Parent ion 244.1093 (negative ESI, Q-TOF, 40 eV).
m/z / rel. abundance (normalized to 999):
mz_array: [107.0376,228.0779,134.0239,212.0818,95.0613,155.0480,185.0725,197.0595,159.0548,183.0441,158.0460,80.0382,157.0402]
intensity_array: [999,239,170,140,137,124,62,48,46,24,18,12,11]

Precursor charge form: [M-H]-. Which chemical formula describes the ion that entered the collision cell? C13H14N3O2-. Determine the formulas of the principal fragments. 228.0779 C12H10N3O2-; 212.0818 C12H10N3O-; 185.0725 C11H9N2O-; 134.0239 C7H4NO2-; 107.0376 C6H5NO-; 95.0613 C5H7N2-. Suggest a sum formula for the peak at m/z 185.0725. C11H9N2O-. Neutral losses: CH4O (methanol) to 212.0818. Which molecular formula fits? C13H15N3O2. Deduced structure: CCc1cc(C(=O)Nc2ccccc2OC)[nH]n1. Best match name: 3-ethyl-N-(2-methoxyphenyl)-1H-pyrazole-5-carboxamide.
